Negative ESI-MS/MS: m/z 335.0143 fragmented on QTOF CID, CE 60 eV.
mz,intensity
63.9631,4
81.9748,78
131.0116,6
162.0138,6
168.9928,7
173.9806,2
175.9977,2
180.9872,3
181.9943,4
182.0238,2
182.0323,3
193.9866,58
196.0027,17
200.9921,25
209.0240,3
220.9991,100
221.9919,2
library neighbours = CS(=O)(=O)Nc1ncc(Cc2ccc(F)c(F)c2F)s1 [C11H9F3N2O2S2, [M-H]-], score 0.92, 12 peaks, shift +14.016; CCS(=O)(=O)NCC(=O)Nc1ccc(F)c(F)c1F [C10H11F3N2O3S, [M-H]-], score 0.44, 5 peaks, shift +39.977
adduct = [M-H]-
neutral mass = 336.0214
candidate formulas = C12H11F3N2O2S2 (+0.5 ppm), C10H8F3N4O4P (-5.8 ppm), C11H8ClF3N4O3 (-6.3 ppm), C10H10F6N2S2 (+7.8 ppm); 118 CHNOPSFCl formulas within 10 ppm
formula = C12H11F3N2O2S2
fragments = 220.9991 C10H3F2N2S-; 200.9921 C10H2FN2S-; 131.0116 C6H2F3-; 81.9748 C3NS-; 63.9631 O2S-
rdbe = 7
groups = sulfonamide, benzene ring, thiazole, aryl fluoride
smiles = CCS(=O)(=O)Nc1ncc(Cc2ccc(F)c(F)c2F)s1
